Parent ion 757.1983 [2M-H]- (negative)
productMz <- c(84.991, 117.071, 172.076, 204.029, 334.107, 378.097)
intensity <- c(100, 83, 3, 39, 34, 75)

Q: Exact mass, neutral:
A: 379.1031
Q: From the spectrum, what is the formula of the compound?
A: C19H16F3NO4
Q: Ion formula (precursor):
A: C38H31F6N2O8-
Q: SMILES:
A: O=C(O)C1CN(C(=O)c2ccccc2OC(F)(F)F)CC1c1ccccc1
Q: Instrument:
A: Bruker timsTOF Pro 2
Q: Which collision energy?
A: 60 eV
Q: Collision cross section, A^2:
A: 260.8
